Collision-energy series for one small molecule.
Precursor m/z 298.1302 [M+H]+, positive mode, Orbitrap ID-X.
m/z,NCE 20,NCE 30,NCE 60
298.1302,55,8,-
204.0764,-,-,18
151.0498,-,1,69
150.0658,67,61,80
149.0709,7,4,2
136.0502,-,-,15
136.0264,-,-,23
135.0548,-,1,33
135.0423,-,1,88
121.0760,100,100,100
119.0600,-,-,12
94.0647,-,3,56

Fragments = 204.0764 C10H10N3O2+; 150.0658 C7H8N3O+; 136.0502 C6H6N3O+; 135.0423 C6H5N3O+; 121.0760 C7H9N2+; 119.0600 C7H7N2+; 94.0647 C6H8N+
Formula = C15H15N5O2
Smiles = COc1ccc(-c2noc(C3CCc4[nH]ncc4C3)n2)cn1
